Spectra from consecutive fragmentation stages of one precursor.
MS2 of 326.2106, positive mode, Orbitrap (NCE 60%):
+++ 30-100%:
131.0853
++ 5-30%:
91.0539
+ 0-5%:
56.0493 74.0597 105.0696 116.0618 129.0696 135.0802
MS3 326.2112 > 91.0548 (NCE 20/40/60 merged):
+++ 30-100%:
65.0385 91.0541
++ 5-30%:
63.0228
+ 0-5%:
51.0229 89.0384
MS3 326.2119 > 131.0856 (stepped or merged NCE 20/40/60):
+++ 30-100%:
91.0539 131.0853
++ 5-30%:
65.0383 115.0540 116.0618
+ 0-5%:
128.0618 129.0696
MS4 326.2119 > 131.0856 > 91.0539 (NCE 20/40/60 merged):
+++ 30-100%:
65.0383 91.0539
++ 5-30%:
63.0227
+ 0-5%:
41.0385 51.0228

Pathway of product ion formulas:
C21H28NO2+ -(C14H21NO2)-> C7H7+
C21H28NO2+ -(C11H17NO2)-> C10H11+ -(C3H4)-> C7H7+
Question: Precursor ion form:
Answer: [M+H]+
Question: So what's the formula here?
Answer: C21H27NO2
Question: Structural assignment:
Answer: CCc1ccccc1OCC(O)CNC1CCCc2ccccc21
